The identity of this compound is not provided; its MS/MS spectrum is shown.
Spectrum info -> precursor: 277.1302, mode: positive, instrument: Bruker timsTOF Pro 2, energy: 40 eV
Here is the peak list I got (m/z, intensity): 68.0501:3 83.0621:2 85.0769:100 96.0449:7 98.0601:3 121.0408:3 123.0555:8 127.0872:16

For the [M+H]+ case the neutral comes to 277.1302 - 1.0073 = 276.1229 Da.
10 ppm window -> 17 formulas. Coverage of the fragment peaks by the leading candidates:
C10H17FN4O4 -1.7 ppm, 100%
C13H16N4O3 +2.5 ppm, 100%
C11H13FN8 -6.5 ppm, 100%
Fragment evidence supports C13H16N4O3 and C11H13FN8 equally; accepted formula C13H16N4O3 at +2.5 ppm with RDBE 8.
Main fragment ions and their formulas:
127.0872 C6H11N2O+, loss of C7H6N2O2
123.0555 C6H7N2O+, loss of C7H10N2O2
98.0601 C5H8NO+, loss of C8H9N3O2
96.0449 C5H6NO+, loss of C8H11N3O2
85.0769 C4H9N2+, loss of C9H8N2O3
So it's CC(=O)N1CCC(N)(c2nc(-c3ccc(C)o3)no2)C1, which fits C13H16N4O3.
